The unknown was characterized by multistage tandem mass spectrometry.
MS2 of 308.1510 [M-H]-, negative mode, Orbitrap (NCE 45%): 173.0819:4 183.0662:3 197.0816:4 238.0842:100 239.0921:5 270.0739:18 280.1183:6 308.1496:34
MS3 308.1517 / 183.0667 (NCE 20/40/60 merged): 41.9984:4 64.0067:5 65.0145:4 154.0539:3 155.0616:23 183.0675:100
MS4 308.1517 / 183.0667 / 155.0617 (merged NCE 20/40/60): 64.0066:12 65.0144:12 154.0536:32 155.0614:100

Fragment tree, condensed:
C17H18N5O-, minus C7H11NO gives C10H7N4-, minus N2 gives C10H7N2-
Question: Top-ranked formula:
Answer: C17H19N5O
Question: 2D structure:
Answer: Cc1cccc(-c2nc3nc(CN4CCCC4)cc(=O)n3[nH]2)c1
Question: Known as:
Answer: 2-(3-METHYLPHENYL)-5-[(PYRROLIDIN-1-YL)METHYL]-4H,7H-[1,2,4]TRIAZOLO[1,5-A]PYRIMIDIN-7-ONE
